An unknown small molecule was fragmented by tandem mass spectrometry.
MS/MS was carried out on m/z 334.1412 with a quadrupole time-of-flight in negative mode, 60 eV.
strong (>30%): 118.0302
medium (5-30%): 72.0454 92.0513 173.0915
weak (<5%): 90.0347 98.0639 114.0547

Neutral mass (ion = [M-H]-): 334.1412 + 1.0073 = 335.1485 Da.
formula_candidates=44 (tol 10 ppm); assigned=C16H21N3O5; error=+1.1 ppm; rdbe=8
Main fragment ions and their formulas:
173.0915 C7H13N2O3-, loss of C9H7NO2
118.0302 C7H4NO-, loss of C9H16N2O4
92.0513 C6H6N-, loss of C10H14N2O5
72.0454 C3H6NO-, loss of C13H14N2O4
Annotated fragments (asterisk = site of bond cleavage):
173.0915 *N1CCOC(CN(*)CC(=O)O)C1
118.0302 *C(=O)Cc1cccnc1
92.0513 *Cc1cccnc1
Name: 2-[N-({4-[2-(pyridin-3-yl)acetyl]morpholin-2-yl}methyl)acetamido]acetic acid; Formula: C16H21N3O5; SMILES: CC(=O)N(CC(=O)O)CC1CN(C(=O)Cc2cccnc2)CCO1
